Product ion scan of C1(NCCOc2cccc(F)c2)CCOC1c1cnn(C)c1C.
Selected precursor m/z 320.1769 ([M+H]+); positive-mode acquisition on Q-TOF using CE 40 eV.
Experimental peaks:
strong (>30%): 109.077 150.104 123.092 135.093
medium (5-30%): 137.106 181.122 121.077 147.092 163.111 176.118 162.104 133.077
CCS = 173.8
